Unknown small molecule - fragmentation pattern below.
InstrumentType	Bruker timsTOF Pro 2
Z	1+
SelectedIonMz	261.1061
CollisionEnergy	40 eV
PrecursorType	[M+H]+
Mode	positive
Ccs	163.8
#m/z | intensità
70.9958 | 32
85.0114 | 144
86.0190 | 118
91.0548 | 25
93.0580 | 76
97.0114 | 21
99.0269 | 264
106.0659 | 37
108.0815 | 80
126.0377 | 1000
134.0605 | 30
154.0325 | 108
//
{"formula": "C14H16N2OS", "smiles": "CCc1csc(CC(=O)Nc2ccc(C)cc2)n1"}
